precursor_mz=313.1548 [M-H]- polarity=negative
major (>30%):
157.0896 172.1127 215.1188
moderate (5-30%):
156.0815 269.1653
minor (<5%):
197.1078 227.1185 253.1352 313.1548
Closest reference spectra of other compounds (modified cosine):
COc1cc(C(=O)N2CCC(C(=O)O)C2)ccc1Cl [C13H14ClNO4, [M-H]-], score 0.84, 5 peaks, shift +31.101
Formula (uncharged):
C18H22N2O3
Annotation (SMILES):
CC(C)(C)c1ccc2cc(C(=O)N3CCC(C(=O)O)C3)[nH]c2c1
Identified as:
1-(6-tert-butyl-1H-indole-2-carbonyl)pyrrolidine-3-carboxylic acid
Which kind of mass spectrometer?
Bruker timsTOF Pro 2
CE:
40 eV
CCS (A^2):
185.8
